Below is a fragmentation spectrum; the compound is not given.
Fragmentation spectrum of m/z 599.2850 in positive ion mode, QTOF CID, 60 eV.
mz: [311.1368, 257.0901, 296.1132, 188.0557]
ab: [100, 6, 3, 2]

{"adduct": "[2M+Na]+", "formula": "C16H20N2O3", "smiles": "COc1ccc(NC(C)=O)cc1NC(=O)C1CC=CCC1"}
